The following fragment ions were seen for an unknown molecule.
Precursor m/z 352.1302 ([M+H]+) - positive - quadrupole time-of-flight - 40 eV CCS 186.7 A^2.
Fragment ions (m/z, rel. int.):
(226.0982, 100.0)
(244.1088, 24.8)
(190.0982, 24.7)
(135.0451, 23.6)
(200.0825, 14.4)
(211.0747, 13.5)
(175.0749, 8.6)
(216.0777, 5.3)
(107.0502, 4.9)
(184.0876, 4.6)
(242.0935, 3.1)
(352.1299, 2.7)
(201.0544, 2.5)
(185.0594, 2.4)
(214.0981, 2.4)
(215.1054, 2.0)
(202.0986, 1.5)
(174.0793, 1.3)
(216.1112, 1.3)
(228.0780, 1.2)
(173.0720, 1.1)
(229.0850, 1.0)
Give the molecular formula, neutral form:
C19H17N3O4
Output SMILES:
COc1ccccc1-c1cc(NC(=O)C2COc3ccccc3O2)[nH]n1
